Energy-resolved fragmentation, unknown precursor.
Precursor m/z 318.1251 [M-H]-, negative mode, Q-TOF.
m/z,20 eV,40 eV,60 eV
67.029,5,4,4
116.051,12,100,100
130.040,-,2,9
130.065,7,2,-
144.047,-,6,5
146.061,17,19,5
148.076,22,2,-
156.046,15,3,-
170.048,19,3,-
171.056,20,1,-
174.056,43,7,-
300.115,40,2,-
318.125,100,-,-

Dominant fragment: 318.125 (C19H16N3O2-) at low energy, 116.051 (C8H6N-) at high energy.
{"formula": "C19H17N3O2", "smiles": "O=C(NC1c2ccccc2CC1O)c1ccccc1-n1cccn1"}
